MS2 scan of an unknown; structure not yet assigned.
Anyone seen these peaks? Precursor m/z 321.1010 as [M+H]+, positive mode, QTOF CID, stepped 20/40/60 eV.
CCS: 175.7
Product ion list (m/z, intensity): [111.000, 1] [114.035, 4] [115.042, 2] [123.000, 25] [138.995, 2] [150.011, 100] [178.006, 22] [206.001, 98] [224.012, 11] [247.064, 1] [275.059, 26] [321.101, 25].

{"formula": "C16H17ClN2O3", "smiles": "c1cccc(Cl)c1-c1nc(C(=O)N2CC(C)(OCC)C2)co1"}
